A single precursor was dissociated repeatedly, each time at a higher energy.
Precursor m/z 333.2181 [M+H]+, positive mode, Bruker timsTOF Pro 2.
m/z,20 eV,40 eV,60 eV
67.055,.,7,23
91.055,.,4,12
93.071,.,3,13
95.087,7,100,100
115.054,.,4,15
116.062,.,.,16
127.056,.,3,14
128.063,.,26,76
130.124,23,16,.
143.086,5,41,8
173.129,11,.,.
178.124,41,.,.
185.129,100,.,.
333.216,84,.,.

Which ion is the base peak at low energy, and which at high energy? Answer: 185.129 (C9H17N2O2+) and 95.087 (C7H11+), respectively.
formula	C19H28N2O3
smiles	O=C(NCC1CCOC1c1ccccc1)NC1CCCCC1CO
